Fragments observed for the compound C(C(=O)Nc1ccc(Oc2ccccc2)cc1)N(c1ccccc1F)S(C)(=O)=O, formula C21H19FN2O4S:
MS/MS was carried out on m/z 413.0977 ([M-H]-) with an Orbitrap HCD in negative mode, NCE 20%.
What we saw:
above 30% of base peak: 78.986 335.120. 5-30%: 285.103 63.962 143.061 329.130. below 5%: 185.061 228.014.
